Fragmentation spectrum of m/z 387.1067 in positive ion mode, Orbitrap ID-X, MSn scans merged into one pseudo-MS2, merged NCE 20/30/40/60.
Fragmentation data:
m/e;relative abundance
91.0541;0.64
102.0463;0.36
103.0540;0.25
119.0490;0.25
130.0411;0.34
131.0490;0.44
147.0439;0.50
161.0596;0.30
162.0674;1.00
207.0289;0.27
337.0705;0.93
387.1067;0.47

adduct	[M+H]+
formula	C20H18O8
name	Cleomiscosin A
smiles	o1c(=O)ccc2cc(OC)c3c(c12)OC(CO)C(c1ccc(O)c(OC)c1)O3
reported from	Hibiscus taiwanensis, Brucea javanica, Jatropha multifida, Hibiscus syriacus and 8 more
